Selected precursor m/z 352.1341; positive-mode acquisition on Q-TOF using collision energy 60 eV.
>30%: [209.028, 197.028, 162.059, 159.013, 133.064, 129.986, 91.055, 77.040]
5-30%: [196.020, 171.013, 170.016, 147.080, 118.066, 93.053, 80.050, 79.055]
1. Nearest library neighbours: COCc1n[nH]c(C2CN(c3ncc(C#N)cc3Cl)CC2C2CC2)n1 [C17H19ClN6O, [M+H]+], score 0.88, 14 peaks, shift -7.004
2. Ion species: [M+H]+
3. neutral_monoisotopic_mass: 351.1262
4. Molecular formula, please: C16H19ClFN5O
5. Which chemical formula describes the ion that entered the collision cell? C16H20ClFN5O+
6. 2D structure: COCc1n[nH]c(C2CN(c3ncc(Cl)cc3F)CC2C2CC2)n1
